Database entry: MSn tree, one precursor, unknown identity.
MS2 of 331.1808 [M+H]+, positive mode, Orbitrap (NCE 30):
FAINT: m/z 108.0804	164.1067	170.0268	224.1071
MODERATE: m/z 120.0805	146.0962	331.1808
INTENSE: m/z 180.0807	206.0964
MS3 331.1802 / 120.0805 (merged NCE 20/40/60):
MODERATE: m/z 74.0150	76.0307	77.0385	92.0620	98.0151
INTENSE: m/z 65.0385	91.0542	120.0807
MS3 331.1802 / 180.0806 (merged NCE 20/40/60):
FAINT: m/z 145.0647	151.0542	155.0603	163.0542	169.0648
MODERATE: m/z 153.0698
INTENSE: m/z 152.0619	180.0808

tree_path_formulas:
C22H23N2O+, minus C14H13NO gives C8H10N+
C22H23N2O+, minus C9H13NO gives C13H10N+
1. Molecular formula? C22H22N2O
2. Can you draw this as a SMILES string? Cc1ccc(NCC(O)Cn2c3ccccc3c3ccccc32)cc1
